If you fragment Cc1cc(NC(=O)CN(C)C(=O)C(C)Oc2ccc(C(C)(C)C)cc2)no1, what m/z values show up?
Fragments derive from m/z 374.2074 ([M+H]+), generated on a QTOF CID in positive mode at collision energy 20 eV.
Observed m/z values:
# BIG PEAKS [> 30 %]
276.1599 [C16H22NO3+]
# MID-SIZE PEAKS [5–30 %]
126.0549 [C6H8NO2+], 170.0925 [C7H12N3O2+], 177.1277 [C12H17O+], 192.1024 [C11H14NO2+], 196.1082 [C9H14N3O2+], 220.0971 [C12H14NO3+]
# SMALL PEAKS [≤ 5 %]
125.0708 [C6H9N2O+], 127.0624 [C6H9NO2+], 220.1701 [C14H22NO+], 356.1968 [C20H26N3O3+], 374.2075 [C20H28N3O4+]
CCS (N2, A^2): 189.9
